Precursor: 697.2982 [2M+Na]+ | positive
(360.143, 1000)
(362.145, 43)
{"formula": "C18H19N5O2", "fragments": "360.143 C18H19N5NaO2+", "instrument": "Bruker timsTOF Pro 2", "collision_energy": "60 eV", "ccs": "261.0"}
